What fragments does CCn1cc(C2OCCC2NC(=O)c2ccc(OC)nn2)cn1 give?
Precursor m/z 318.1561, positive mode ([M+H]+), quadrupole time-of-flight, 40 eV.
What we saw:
# tall (over 30%)
81.045 [C4H5N2+] 109.076 [C6H9N2+]
# medium (5 to 30%)
109.040 [C5H5N2O+] 135.093 [C8H11N2+] 137.035 [C6H5N2O2+] 137.071 [C7H9N2O+] 178.061 [C8H8N3O2+] 204.077 [C10H10N3O2+]
Collision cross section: 173.0
